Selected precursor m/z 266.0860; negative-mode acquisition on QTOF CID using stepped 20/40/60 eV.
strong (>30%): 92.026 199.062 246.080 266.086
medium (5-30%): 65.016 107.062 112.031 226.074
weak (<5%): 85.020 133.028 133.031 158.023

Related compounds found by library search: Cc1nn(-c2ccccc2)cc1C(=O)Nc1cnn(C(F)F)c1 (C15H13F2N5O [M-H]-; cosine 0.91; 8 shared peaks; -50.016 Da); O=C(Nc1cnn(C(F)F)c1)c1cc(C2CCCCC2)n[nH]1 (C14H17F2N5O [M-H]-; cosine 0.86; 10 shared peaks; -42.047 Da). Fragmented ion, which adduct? [M-H]-. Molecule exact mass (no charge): 267.0932. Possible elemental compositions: C11H11F2N5O (+0.4 ppm), C13H15ClFN3 (-2.2 ppm), C11H14FN5S (-7.9 ppm), C9H17NO8 (-8.0 ppm), C5H13F4N5O3 (-8.1 ppm); 17 CHNOPSFCl formulas within 10 ppm. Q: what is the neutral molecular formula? C11H11F2N5O. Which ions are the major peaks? 246.080 C11H9FN5O-; 226.074 C11H8N5O-; 199.062 C10H7N4O-; 112.031 C4H3FN3-. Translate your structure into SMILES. O=C(Nc1cnn(C(F)F)c1)c1cc(C2CC2)[nH]n1.
